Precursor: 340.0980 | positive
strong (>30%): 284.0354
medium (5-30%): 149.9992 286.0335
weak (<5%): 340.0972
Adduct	[M+Na]+
Formula	C17H19NO3S
Precursor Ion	C17H19NNaO3S+
Fragments	284.0354 C13H11NNaO3S+; 149.9992 C5H5NNaOS+
Smiles	CC(C)(C)OC(=O)C(NC(=O)c1cccs1)c1ccccc1
Instrument	Bruker timsTOF Pro 2
Collision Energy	stepped 20/40/60 eV
Ccs	180.6
